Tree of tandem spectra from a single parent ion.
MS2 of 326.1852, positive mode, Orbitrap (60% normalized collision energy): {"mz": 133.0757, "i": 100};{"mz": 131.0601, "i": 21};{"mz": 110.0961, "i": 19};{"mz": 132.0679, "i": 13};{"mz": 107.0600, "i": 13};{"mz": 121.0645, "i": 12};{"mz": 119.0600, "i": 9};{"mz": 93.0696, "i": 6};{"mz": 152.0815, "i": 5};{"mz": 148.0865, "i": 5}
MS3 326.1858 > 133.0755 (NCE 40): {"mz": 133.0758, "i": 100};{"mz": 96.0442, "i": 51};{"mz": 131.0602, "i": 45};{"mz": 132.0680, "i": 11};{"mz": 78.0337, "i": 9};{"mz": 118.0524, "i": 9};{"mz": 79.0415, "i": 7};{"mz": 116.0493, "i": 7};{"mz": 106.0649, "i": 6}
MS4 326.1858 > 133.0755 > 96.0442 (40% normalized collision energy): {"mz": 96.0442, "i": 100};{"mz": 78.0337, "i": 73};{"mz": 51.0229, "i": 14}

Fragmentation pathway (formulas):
C19H24N3O2+ -(C11H15NO2)-> C8H9N2+
ADDUCT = [M+H]+
FORMULA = C19H23N3O2
SMILES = CC(C)c1ccc(OCC(=O)NC2CN(c3ccccn3)C2)cc1
